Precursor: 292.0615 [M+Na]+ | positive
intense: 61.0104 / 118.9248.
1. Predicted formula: C12H15NO4S
2. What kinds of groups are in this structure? carboxylic acid; sulfonamide; benzene ring; piperidine
3. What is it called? 2-(piperidin-1-ylsulfonyl)benzoic acid
4. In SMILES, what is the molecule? O=C(O)c1ccccc1S(=O)(=O)N1CCCCC1
5. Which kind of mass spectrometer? Orbitrap ID-X
6. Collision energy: NCE 60
